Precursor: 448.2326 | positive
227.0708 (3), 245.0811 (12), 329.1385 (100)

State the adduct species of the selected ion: [M+NH4]+
Neutral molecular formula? C24H30O7
Determine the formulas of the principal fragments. 329.1385 C19H21O5+; 245.0811 C14H13O4+
Which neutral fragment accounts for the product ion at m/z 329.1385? C5H13NO2
Rings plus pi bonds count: 10
Which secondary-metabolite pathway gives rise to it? Shikimates and Phenylpropanoids; Coumarins
Annotated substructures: ester; benzene ring
Please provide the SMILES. CC(C)CC(=O)OC1c2c(ccc3ccc(=O)oc23)OC(C)(C)C1OC(=O)CC(C)C
Which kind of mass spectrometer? Orbitrap ID-X
Collision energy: NCE 15
